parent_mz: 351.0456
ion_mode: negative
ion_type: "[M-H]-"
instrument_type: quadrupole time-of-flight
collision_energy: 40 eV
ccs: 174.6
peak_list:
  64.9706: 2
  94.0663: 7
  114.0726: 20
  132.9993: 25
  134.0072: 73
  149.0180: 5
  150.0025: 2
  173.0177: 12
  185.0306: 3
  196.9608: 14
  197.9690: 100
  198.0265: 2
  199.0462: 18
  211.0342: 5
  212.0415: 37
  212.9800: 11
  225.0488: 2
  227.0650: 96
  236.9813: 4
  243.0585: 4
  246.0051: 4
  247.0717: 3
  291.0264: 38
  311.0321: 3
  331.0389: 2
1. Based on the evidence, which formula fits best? C13H15F3N2O2S2
2. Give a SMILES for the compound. CCC(CNS(=O)(=O)c1cnc2ccsc2c1)CC(F)(F)F
